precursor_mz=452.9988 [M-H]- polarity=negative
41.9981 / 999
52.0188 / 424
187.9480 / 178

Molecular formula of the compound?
C18H15ClN2O6S2
Interpreted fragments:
187.9480 C5H2NO3S2-; 52.0188 C3H2N-
Chemical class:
Organoheterocyclic compounds / Benzodioxoles
Name:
Sitaxsentan
Enter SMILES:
C(C(=O)c1sccc1S(=O)(=O)Nc1onc(C)c1Cl)c1cc2c(cc1C)OCO2
MS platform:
Orbitrap ID-X
Energy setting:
NCE 60
